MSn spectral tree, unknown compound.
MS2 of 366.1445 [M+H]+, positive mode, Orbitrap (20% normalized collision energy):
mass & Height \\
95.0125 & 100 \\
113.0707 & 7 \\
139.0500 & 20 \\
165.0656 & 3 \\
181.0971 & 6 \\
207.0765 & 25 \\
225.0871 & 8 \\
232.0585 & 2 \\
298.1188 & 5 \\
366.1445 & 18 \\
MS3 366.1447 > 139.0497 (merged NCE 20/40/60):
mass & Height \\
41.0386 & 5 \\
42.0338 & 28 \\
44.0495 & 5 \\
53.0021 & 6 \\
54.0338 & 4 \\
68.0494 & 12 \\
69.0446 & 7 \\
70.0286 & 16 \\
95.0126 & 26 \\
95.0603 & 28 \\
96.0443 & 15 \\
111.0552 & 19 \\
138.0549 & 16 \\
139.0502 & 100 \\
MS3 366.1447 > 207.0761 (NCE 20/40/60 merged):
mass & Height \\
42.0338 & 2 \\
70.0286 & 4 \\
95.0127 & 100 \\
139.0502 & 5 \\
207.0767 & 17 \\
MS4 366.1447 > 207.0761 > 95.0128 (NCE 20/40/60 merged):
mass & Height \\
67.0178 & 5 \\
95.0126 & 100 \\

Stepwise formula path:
C20H20N3O4+ -(C14H13NO2)-> C6H7N2O2+
C20H20N3O4+ -(C10H9NO)-> C10H11N2O3+ -(C5H8N2O)-> C5H3O2+
1. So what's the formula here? C20H19N3O4
2. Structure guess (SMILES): c1(-c2cc(C(=O)N3CCN(C(=O)c4ccco4)CC3)no2)ccc(C)cc1
